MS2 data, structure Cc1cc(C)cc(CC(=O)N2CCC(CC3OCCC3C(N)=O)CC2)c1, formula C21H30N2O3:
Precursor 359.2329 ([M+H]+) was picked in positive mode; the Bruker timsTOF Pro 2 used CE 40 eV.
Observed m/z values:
81.071 5
82.066 6
91.055 4
93.070 3
108.081 5
110.097 18
119.086 62
121.101 3
128.107 5
149.097 4
150.128 4
166.123 6
167.107 3
168.139 14
178.123 12
184.133 4
195.150 7
196.134 84
213.160 100
274.180 4
Ion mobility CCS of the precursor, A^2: 192.1
